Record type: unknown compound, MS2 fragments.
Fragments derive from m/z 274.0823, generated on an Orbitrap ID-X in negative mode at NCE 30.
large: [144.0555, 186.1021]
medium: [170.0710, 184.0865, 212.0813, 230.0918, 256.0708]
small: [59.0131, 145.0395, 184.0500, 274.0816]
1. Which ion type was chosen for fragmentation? [M-H]-
2. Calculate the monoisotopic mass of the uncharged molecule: 275.0906
3. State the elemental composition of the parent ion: C13H12N3O4-
4. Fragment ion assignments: 230.0918 C12H12N3O2-, 212.0813 C12H10N3O-, 186.1021 C11H12N3-, 170.0710 C10H8N3-, 144.0555 C8H6N3-
5. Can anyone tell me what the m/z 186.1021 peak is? C11H12N3-
6. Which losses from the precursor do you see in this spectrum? CO2 (carbon dioxide) to 230.0918
7. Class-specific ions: 59.0131 = acetate or sugar cross-ring ion
8. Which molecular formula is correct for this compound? C13H13N3O4
9. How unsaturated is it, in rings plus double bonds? 9
10. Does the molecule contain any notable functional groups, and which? carboxylic acid, aniline nitrogen, benzene ring, pyrimidine
11. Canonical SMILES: O=C(O)CCC(Nc1ncnc2ccccc12)C(=O)O
